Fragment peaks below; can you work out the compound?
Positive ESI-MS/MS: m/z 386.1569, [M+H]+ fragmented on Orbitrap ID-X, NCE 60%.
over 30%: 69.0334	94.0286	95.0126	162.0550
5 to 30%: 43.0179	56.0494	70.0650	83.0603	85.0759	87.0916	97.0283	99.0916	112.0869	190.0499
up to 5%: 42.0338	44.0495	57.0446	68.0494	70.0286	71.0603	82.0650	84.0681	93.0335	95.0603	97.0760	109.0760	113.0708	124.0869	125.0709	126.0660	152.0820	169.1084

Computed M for [M+H]+: 386.1569 - 1.0073 = 385.1496
Formula: C17H19N7O4, -0.6 ppm, RDBE 12 (one of 49 candidates at 5 ppm).
Consistent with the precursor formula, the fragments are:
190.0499 C10H8NO3+, loss of C7H12N6O
162.0550 C9H8NO2+, loss of C8H12N6O2
94.0286 C5H4NO+, loss of C12H16N6O3
85.0759 C4H9N2+, loss of C13H11N5O4
69.0334 C4H5O+, loss of C13H15N7O3
56.0494 C3H6N+, loss of C14H14N6O4
43.0179 C2H3O+, loss of C15H17N7O3
Fragments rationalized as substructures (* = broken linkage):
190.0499 *C(=O)Cc1nc(-c2ccco2)oc1C
162.0550 *Cc1nc(-c2ccco2)oc1C
94.0286 *Cc1nc(*)oc1C
85.0759 *N1CCN(*)CC1
Formula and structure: C17H19N7O4; Cc1oc(-c2ccco2)nc1CC(=O)N1CCN(C(=O)Cn2cnnn2)CC1
